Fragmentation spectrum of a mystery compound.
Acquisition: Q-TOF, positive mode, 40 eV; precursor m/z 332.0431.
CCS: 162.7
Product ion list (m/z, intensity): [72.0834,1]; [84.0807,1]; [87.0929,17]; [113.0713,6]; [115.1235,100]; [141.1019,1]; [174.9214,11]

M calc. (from [M+H]+): 332.0431 - 1.0073 = 331.0358 Da
The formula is C12H18BrN3OS (+1.3 ppm, RDBE 5).
Given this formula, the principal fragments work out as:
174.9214 C5H4BrS+, loss of C7H15N3O
115.1235 C6H15N2+, loss of C6H4BrNOS
113.0713 C5H9N2O+, loss of C7H10BrNS
87.0929 C4H11N2+, loss of C8H8BrNOS
Likely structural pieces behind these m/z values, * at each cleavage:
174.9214 *Cc1cc(Br)cs1
115.1235 *N1CCCN(C)CC1
The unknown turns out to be N-[(4-bromothiophen-2-yl)methyl]-4-methyl-1,4-diazepane-1-carboxamide; its formula is C12H18BrN3OS and its SMILES is CN1CCCN(C(=O)NCc2cc(Br)cs2)CC1.
